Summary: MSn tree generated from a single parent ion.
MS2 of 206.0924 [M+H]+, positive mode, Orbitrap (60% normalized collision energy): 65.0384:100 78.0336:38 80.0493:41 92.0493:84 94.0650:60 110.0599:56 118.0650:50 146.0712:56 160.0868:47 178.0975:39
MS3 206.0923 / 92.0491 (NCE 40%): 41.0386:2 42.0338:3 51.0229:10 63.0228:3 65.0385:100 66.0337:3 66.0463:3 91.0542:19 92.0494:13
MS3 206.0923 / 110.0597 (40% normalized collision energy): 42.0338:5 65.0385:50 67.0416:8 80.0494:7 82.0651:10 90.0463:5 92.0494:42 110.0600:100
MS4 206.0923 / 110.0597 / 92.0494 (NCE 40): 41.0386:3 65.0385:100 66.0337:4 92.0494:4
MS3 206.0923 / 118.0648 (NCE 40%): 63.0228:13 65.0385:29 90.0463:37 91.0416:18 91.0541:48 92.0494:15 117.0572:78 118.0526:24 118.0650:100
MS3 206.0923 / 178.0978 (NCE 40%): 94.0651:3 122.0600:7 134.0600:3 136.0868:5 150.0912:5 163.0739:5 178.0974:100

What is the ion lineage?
C10H12N3O2+, minus CO gives C9H12N3O+
Question: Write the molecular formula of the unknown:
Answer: C10H11N3O2
Question: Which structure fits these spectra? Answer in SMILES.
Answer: Cc1cc(C(=O)O)c2c(C)nn(C)c2n1
